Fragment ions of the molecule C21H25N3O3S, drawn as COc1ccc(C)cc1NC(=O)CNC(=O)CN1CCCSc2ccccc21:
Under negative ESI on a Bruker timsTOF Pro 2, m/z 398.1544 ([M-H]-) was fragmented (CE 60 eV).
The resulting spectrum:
193.098 / 3 = C10H13N2O2-; 148.041 / 100 = C8H6NO2-; 136.023 / 9 = C7H6NS-; 121.054 / 13 = C7H7NO-
Ion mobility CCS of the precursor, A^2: 198.2
